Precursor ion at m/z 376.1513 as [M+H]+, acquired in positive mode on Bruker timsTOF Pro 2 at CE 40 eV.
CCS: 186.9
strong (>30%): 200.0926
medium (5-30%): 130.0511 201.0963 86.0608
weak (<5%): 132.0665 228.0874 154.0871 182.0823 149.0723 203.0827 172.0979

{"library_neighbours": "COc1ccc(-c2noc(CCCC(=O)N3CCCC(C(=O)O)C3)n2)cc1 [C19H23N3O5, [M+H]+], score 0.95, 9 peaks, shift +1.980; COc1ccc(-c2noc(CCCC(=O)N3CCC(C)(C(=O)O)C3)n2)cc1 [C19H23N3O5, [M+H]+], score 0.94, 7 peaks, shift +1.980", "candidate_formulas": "C19H25N3OS2 (+0.3 ppm), C18H21N3O6 (+2.6 ppm), C16H18FN7O3 (-4.0 ppm), C11H24ClF2N7OS (+5.5 ppm), C11H21F4N7OS (-6.4 ppm); 90 CHNOPSFCl formulas within 10 ppm", "formula": "C18H21N3O6", "fragments": "200.0926 C9H14NO4+; 154.0871 C8H12NO2+; 132.0665 C5H10NO3+; 130.0511 C5H8NO3+; 86.0608 C4H8NO+", "rdbe": "10", "smiles": "COc1ccc(-c2noc(CCCC(=O)N3CCOC(C(=O)O)C3)n2)cc1"}
